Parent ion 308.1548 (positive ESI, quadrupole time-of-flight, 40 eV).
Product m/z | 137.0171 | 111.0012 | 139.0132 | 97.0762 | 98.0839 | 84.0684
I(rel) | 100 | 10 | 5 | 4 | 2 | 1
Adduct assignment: [M+H]+. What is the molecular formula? C14H21N5OS. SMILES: N1(Cc2cn3ccsc3n2)CCN(CC(=O)NCC)CC1. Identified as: N-ethyl-2-[4-({imidazo[2,1-b][1,3]thiazol-6-yl}methyl)piperazin-1-yl]acetamide.
